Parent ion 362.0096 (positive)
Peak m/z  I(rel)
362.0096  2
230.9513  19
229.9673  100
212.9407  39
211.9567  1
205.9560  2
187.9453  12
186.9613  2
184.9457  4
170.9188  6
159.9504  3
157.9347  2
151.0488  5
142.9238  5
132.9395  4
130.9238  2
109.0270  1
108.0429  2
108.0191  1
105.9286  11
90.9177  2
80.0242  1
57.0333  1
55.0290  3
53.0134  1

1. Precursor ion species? [M+H]+
2. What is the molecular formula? C10H12BrN5O5
3. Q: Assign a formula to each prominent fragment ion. 229.9673 C5H5BrN5O+, 212.9407 C5H2BrN4O+, 184.9457 C4H2BrN4+, 151.0488 C5H5N5O+
4. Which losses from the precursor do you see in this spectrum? C5H8O4 (an anhydropentose) to 229.9673
5. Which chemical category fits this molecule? Purine nucleosides
6. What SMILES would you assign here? Nc1nc(=O)c2nc(Br)n(C3OC(CO)C(O)C3O)c2[nH]1
7. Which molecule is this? 8-Bromoguanosine
8. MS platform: Orbitrap ID-X, MSn scans merged into one pseudo-MS2
9. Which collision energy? NCE 20/30/40/60 merged
